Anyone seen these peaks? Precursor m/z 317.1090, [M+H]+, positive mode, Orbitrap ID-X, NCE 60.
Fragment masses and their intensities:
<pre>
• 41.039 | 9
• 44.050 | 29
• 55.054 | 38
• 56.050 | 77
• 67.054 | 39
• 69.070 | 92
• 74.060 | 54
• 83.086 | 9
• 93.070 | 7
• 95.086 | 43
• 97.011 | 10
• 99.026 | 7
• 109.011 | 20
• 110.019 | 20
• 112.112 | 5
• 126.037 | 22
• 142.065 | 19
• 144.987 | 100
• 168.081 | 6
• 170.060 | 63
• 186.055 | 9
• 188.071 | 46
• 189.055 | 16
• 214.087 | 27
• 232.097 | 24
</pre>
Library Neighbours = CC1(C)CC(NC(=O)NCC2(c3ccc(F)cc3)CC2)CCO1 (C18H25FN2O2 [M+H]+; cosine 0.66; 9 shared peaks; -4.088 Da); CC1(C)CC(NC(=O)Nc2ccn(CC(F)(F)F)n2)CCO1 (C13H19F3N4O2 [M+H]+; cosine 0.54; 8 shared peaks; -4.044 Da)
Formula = C14H21ClN2O2S
Fragments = 144.987 C6H6ClS+, 69.070 C5H9+, 56.050 C3H6N+
Groups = urea, thiophene, aryl chloride
Smiles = CC1(C)CC(NC(=O)NCCc2ccc(Cl)s2)CCO1
